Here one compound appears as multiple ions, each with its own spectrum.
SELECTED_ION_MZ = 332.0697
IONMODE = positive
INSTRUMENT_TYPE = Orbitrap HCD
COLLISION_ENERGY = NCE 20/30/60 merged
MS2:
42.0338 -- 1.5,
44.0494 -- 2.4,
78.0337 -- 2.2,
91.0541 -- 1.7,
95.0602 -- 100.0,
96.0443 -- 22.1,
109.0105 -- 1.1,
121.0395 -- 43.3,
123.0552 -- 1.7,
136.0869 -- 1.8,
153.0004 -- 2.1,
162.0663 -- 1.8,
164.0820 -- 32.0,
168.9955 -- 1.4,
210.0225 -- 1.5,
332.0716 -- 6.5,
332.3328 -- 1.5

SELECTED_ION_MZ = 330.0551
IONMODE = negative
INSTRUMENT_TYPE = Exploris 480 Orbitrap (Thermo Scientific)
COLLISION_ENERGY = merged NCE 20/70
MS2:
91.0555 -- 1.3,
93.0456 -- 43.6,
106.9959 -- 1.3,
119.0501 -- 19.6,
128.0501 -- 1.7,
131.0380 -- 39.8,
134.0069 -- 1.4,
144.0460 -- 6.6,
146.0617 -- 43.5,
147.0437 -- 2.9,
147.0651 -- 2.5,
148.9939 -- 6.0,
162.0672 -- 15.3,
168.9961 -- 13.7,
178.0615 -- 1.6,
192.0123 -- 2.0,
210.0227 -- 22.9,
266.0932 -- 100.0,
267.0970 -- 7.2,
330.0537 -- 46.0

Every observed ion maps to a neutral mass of 331.0624 from 332.0697 as [M+H]+; 331.0624 from 330.0551 as [M-H]-.
Formula: C15H13N3O4S
Fragments: from the [M+H]+ precursor, 164.0820 C8H10N3O+, 121.0395 C6H5N2O+, 95.0602 C5H7N2+
Class: Benzothiazines
Name: piroxicam
Smiles: CN1C(C(=O)Nc2ccccn2)=C(O)c2ccccc2S1(=O)=O
